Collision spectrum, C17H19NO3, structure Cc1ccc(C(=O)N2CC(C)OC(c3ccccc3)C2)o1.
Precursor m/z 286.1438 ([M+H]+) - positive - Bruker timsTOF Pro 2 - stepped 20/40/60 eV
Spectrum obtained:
strong (>30%): 109.029 [C6H5O2+]
medium (5-30%): 86.060 [C4H8NO+] 160.112 [C11H14N+] 185.096 286.144 [C17H20NO3+]
weak (<5%): 91.055 [C7H7+] 105.070 [C8H9+] 268.134 [C17H18NO2+]
